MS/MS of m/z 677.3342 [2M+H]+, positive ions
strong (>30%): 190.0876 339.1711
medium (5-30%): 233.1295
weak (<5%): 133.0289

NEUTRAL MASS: 338.1630
FORMULA: C20H22N2O3
FRAGMENTS: 339.1711 C20H23N2O3+; 233.1295 C13H17N2O2+; 190.0876 C11H12NO2+
GROUPS: amide; benzene ring
NAME: N-ethyl-N-methyl-3-(2,3,4,5-tetrahydro-1,4-benzoxazepine-4-carbonyl)benzamide
SMILES: CCN(C)C(=O)c1cccc(C(=O)N2CCOc3ccccc3C2)c1
INSTRUMENT: Bruker timsTOF Pro 2
COLLISION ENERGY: stepped 20/40/60 eV
CCS: 247.8
